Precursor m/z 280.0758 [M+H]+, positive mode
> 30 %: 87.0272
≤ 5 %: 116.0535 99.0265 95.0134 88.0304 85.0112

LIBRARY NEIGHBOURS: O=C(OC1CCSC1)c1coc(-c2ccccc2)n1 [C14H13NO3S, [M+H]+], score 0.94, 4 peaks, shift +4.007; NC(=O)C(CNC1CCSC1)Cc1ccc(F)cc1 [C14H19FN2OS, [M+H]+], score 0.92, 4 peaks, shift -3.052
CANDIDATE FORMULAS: C9H14FN3O4S (-1.4 ppm), C12H13N3O3S (+2.7 ppm), C8H17F3NO2PS (+5.6 ppm), C10H10FN7S (-6.2 ppm), C7H13F4N3O2S (+7.4 ppm); 39 CHNOPSFCl formulas within 10 ppm
FORMULA: C12H13N3O3S
PRECURSOR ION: C12H14N3O3S+
FRAGMENTS: 87.0272 C4H7S+, 85.0112 C4H5S+
RDBE: 8
SMILES: c1ccc(-c2nc(CNC(=O)C3CCCS3)no2)o1
INSTRUMENT: Bruker timsTOF Pro 2
COLLISION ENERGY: 40 eV
CCS: 161.5
